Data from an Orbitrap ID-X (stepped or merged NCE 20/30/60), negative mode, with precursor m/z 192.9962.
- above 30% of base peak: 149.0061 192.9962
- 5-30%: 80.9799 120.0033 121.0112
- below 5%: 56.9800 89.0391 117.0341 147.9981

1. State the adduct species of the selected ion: [M-H]-
2. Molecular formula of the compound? C9H6O3S
3. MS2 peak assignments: 149.0061 C8H5OS-, 121.0112 C7H5S-, 120.0033 C7H4S-
4. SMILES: O=C(O)c1cc(O)c2sccc2c1
